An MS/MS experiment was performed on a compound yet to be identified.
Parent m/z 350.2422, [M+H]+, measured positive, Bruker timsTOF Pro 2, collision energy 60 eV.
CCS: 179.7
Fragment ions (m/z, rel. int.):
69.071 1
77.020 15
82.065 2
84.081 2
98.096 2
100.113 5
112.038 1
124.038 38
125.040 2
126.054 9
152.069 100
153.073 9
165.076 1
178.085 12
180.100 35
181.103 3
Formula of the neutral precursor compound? C17H30F3N3O. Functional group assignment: amide, secondary amine, tertiary amine, piperidine, trifluoromethyl. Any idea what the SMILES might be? CC(NC1CCN(CCC(F)(F)F)CC1)C(=O)N1CCCCC1C.
